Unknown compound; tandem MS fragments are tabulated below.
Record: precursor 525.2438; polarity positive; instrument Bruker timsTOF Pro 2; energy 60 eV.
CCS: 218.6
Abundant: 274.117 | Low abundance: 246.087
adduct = [2M+Na]+
formula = C12H17N3O3
smiles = O=C(OCC)C1CCCN(C(=O)c2cc[nH]n2)C1
